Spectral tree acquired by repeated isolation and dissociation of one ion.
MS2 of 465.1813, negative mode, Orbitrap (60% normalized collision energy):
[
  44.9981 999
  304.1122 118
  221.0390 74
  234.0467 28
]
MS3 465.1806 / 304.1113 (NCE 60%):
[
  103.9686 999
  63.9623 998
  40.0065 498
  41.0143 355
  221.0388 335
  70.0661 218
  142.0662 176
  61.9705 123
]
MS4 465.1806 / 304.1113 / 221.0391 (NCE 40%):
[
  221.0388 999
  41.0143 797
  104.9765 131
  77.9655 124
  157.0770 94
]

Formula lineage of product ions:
C21H29N4O6S-, minus C6H11NO4 gives C15H18N3O2S-, minus C5H9N gives C10H9N2O2S-
How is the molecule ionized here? [M+HCOO]-
Write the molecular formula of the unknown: C20H28N4O4S
Enter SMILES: COCCCNC(=O)NC1CCN(C2=NS(=O)(=O)C(c3ccccc3)=C2C)CC1
Putative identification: 1-(3-METHOXYPROPYL)-3-[1-(4-METHYL-1,1-DIOXIDO-5-PHENYL-3-ISOTHIAZOLYL)-4-PIPERIDINYL]UREA
